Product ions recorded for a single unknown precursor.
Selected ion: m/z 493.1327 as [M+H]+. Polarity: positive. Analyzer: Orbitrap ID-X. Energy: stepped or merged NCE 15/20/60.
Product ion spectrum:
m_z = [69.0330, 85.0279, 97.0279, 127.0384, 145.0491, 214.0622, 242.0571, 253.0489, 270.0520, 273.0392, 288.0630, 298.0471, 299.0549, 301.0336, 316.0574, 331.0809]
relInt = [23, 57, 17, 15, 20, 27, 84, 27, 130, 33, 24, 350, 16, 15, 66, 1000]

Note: [M+H]+ assumed; M = 493.1327 - 1.0073 = 492.1254 Da.
Formula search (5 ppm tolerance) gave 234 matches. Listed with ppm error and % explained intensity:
C20H16N10O6 0.0 ppm, 96%
C22H19F3N4O6 -0.5 ppm, 97%
C23H24O12 -2.7 ppm, 96%
Fragment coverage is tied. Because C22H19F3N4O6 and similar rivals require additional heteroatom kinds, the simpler C23H24O12 is chosen (-2.7 ppm; RDBE 12).
Observed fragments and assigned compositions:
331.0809 C17H15O7+, loss of an anhydrohexose (C6H10O5)
316.0574 C16H12O7+, loss of C7H13O5
298.0471 C16H10O6+, loss of C7H15O6
273.0392 C14H9O6+, loss of C9H16O6
270.0520 C15H10O5+, loss of C8H15O7
85.0279 C4H5O2+, loss of C19H20O10
Rough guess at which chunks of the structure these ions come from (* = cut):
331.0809 *Oc1cc2c(c(O)c1OC)C(=O)c1c(cc(C)c(O)c1OC)C2=O
Which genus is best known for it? Senna
The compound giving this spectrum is 3-(beta-D-Glucopyranosyloxy)-1,7-dihydroxy-2,8-dimethoxy-6-methyl-9,10-anthracenedione, C23H24O12, SMILES O1C(CO)C(O)C(O)C(O)C1Oc1cc2c(c(O)c1OC)C(=O)c1c(cc(C)c(O)c1OC)C2=O.
